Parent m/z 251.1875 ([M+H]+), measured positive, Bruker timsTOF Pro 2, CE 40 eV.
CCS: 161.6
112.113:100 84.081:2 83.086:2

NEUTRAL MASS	250.1794
FORMULA	C13H22N4O
FRAGMENTS	112.113 C7H14N+
SMILES	CC1CCCCN1CC(=O)Nc1cc(C)nn1C
NAME	N-(1,3-dimethyl-1H-pyrazol-5-yl)-2-(2-methylpiperidin-1-yl)acetamide
